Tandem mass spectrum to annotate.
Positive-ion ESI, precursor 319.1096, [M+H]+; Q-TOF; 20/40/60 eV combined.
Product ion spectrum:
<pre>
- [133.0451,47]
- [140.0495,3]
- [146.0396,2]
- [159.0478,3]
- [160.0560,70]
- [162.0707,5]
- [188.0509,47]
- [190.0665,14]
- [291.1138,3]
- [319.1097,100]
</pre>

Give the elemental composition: C16H15FN2O4
Tentative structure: c1(F)ccc2cc(C(=O)N3CCOC(C(=O)O)C3)c(C)nc2c1
What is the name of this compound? 4-(7-fluoro-2-methylquinoline-3-carbonyl)morpholine-2-carboxylic acid
